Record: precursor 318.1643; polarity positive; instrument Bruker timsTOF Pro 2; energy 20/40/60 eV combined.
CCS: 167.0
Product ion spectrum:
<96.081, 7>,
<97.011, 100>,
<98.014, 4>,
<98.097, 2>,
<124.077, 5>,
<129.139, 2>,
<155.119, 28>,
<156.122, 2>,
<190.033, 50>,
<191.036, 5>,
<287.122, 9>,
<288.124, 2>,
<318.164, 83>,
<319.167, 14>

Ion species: [M+H]+
What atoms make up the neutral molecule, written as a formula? C17H23N3OS
Molecule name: methyl[(1-{1-[(thiophen-2-yl)methyl]-1H-pyrrole-2-carbonyl}piperidin-3-yl)methyl]amine
Structure, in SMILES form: CNCC1CCCN(C(=O)c2cccn2Cc2cccs2)C1
